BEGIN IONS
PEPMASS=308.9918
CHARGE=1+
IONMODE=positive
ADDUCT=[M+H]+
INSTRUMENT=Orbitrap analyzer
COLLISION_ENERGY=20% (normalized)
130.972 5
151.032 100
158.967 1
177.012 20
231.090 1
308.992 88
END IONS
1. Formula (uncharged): C13H9ClN2OS2
2. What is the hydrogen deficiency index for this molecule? 10
3. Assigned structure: O=C(Cc1ccc(Cl)s1)Nc1nc2ccccc2s1
